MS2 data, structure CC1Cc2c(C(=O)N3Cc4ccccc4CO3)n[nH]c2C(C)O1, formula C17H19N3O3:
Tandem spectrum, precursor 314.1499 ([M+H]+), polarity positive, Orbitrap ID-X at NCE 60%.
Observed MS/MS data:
#;mz;Intensity;Annotation
1;53.0387;0.03;C4H5+
2;67.0178;0.62;
3;77.0386;0.03;C6H5+
4;80.0495;0.06;
5;91.0542;0.02;C7H7+
6;95.0492;0.10;
7;118.0652;0.02;C8H8N+
8;135.0554;1.00;C7H7N2O+
9;153.0660;0.74;C7H9N2O2+
10;179.0820;0.05;C9H11N2O2+
11;197.0923;0.35;
